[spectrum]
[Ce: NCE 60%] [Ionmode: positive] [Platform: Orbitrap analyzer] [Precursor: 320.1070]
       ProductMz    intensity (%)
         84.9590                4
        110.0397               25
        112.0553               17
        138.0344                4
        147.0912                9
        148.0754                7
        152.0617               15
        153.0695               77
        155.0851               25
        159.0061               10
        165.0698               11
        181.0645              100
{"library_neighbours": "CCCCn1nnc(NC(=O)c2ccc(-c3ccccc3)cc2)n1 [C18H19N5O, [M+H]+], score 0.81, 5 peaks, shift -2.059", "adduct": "[M+H]+", "neutral_mass": "319.1009", "formula": "C20H14FNO2", "fragments": "181.0645 C13H9O+, 155.0851 C12H11+, 153.0695 C12H9+", "smiles": "O=C(Cc1coc2ccc3ccccc3c12)Nc1ccccc1F"}
